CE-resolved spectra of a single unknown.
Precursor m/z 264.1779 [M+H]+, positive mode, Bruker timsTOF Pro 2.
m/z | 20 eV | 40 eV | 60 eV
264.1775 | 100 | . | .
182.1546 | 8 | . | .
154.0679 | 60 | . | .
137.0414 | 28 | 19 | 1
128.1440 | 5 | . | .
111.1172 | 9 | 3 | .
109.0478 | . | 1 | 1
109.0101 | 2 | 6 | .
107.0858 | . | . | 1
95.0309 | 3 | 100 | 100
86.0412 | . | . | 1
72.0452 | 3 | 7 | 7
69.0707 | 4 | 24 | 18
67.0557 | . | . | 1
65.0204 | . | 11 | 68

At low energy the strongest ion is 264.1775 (C13H24F2NO2+), but at high energy 95.0309 (C3H5F2O+) outgrows it.
FRAGMENTS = 154.0679 C5H10F2NO2+; 137.0414 C5H7F2O2+; 95.0309 C3H5F2O+; 69.0707 C5H9+; 65.0204 C2H3F2+
FORMULA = C13H23F2NO2
SMILES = CC1CCC(NC(=O)CCOCC(F)F)CC1C
NAME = 3-(2,2-difluoroethoxy)-N-(3,4-dimethylcyclohexyl)propanamide
